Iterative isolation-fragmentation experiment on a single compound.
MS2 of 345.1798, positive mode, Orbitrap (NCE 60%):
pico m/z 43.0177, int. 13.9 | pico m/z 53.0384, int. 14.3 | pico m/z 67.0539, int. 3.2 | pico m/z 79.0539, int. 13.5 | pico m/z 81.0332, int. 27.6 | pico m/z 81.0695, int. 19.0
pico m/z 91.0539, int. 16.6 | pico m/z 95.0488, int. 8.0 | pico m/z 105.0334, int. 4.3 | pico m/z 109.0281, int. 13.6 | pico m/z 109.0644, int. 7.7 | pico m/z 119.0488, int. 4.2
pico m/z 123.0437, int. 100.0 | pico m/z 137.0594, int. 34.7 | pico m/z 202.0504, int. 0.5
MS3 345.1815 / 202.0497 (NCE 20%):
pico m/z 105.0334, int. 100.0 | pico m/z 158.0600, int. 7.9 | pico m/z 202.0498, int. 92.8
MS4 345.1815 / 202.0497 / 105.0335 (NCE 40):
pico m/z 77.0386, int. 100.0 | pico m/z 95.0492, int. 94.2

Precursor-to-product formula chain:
C19H25N2O4+, minus C8H17NO gives C11H8NO3+, minus C4H3NO2 gives C7H5O+
ADDUCT	[M+H]+
FORMULA	C19H24N2O4
SMILES	CCCc1occc1C(=O)N1CCN(C(=O)c2cc(C)oc2C)CC1
